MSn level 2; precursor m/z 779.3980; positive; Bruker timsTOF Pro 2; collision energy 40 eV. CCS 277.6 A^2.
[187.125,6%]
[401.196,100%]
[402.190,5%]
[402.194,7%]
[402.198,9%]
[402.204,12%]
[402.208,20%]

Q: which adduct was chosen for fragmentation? [2M+Na]+
From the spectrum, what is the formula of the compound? C22H26N4O2
Which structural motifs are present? amide; tertiary amine; benzene ring; indole
Structure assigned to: N-ethyl-3-(2-{ethyl[(1H-indol-5-yl)methyl]amino}acetamido)benzamide
Structure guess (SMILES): N(CC)C(=O)c1cccc(NC(=O)CN(CC)Cc2ccc3[nH]ccc3c2)c1
